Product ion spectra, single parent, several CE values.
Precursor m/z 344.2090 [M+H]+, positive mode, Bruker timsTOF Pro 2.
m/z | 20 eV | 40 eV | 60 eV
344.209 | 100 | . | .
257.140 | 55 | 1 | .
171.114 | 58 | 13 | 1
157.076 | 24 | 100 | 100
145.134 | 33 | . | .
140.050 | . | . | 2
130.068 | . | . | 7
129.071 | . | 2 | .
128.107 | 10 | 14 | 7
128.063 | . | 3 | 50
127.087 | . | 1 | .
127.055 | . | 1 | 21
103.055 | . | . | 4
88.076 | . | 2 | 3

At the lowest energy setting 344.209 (C18H26N5O2+) is the base peak; at the highest, 157.076 (C10H9N2+) is.
Question: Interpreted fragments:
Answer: 257.140 C14H17N4O+; 171.114 C8H15N2O2+; 157.076 C10H9N2+; 145.134 C7H17N2O+; 128.107 C7H14NO+
Question: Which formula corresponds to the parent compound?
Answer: C18H25N5O2
Question: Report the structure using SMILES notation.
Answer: C1COCCN1C(C)CNC(=O)NCc1ccc(-c2ccn[nH]2)cc1
